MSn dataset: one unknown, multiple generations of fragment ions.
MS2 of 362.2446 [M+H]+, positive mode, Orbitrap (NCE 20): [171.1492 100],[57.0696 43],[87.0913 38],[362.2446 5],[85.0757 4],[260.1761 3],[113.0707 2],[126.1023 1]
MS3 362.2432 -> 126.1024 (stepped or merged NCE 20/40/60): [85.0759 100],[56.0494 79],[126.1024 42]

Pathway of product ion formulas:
C20H32N3O3+ -(C14H20O3)-> C6H12N3+
1. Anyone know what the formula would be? C20H31N3O3
2. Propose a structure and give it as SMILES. COc1cccc(CCCNC(=O)N2CCN(C(=O)C(C)(C)C)CC2)c1
